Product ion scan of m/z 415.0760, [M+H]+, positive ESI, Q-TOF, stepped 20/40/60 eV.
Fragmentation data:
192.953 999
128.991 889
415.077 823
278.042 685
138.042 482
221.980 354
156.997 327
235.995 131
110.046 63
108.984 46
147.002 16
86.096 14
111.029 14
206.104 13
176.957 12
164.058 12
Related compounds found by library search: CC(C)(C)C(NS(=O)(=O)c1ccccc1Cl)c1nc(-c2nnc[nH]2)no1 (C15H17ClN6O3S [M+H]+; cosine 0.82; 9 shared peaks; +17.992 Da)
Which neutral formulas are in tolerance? C15H16ClFN6O3S (+2.4 ppm), C9H18ClF3N6O5S (-3.1 ppm), C15H24ClO7PS (+4.4 ppm); 285 CHNOPSFCl formulas within 10 ppm
So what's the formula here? C15H16ClFN6O3S
Fragment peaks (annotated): 278.042 C11H14ClFNO2S+, 235.995 C8H8ClFNO2S+, 221.980 C7H6ClFNO2S+, 192.953 C6H3ClFO2S+, 128.991 C6H3ClF+, 110.046 C3H4N5+, 108.984 C6H2Cl+
Which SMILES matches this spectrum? CC(C)CC(NS(=O)(=O)c1ccc(F)c(Cl)c1)c1nc(-c2nnc[nH]2)no1
